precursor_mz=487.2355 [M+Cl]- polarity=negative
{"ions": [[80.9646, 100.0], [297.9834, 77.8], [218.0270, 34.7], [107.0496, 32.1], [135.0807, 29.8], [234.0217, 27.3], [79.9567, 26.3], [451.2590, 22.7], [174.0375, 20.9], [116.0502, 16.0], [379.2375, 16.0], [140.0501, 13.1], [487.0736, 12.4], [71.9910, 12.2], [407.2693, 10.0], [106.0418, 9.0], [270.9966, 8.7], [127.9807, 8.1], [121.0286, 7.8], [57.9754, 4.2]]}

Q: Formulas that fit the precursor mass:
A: C22H36F4N2O3 (-0.2 ppm), C20H33FN8O3 (+0.3 ppm), C17H38Cl2N10 (+0.7 ppm), C27H36N2O4 (-3.1 ppm), C22H39ClF6 (+3.6 ppm); 44 CHNOPSFCl formulas within 5 ppm
Q: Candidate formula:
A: C27H36N2O4
Q: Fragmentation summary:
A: 451.2590 C27H35N2O4-, 407.2693 C26H35N2O2-, 135.0807 C9H11O-, 116.0502 C8H6N-, 107.0496 C7H7O-
Q: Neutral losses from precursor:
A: ClH (hydrogen chloride) to 451.2590
Q: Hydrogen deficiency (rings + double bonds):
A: 11
Q: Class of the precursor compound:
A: Piperidines / Phenylpiperidines
Q: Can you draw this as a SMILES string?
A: CCOc1cc(CC(=O)NC(CC(C)C)c2ccccc2N2CCCCC2)ccc1C(=O)O
Q: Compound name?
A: Repaglinide
Q: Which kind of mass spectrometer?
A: Orbitrap ID-X, MSn scans merged into one pseudo-MS2
Q: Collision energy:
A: stepped or merged NCE 20/30/40/60
